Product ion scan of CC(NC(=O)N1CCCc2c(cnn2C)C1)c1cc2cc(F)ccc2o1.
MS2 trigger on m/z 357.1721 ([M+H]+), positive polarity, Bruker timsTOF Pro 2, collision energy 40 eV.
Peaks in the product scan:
# dominant
109.076 [C6H9N2+], 152.119 [C8H14N3+], 163.056 [C10H8FO+]
# intermediate
123.092 [C7H11N2+], 135.061 [C9H8F+], 178.098 [C9H12N3O+]
# minor
115.054 [C9H7+], 133.045 [C9H6F+], 135.092 [C8H11N2+], 357.173 [C19H22FN4O2+]
Collision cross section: 175.7
